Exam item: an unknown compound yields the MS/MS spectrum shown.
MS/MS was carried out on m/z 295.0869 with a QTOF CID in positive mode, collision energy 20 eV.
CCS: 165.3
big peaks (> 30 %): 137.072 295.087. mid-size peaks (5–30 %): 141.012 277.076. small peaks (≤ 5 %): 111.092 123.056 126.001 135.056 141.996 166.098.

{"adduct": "[M+H]+", "formula": "C12H14N4O3S", "smiles": "CCc1cc(C(=O)NCc2nc(C(=O)O)cs2)n(C)n1", "name": "2-{[(3-ethyl-1-methyl-1H-pyrazol-5-yl)formamido]methyl}-1,3-thiazole-4-carboxylic acid"}
